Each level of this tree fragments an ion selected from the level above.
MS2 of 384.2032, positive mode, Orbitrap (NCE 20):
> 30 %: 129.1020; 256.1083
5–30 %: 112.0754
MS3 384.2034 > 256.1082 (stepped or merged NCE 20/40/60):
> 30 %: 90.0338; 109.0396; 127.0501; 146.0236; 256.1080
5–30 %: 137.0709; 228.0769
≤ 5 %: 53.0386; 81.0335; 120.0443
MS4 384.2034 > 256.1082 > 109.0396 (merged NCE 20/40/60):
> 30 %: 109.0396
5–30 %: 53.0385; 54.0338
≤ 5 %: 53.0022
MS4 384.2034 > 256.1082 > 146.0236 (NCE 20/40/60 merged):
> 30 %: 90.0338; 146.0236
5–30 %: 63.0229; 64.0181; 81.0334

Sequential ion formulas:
C20H26N5O3+ -(C6H12N2O)-> C14H14N3O2+ -(C9H9NO)-> C5H5N2O+
C20H26N5O3+ -(C6H12N2O)-> C14H14N3O2+ -(C6H10N2)-> C8H4NO2+
Precursor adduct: [M+H]+. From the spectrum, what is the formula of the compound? C20H25N5O3. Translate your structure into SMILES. C1CC(C(N)=O)CCN1C(=O)c1ccccc1NC(=O)c1cc(C)nn1CC.
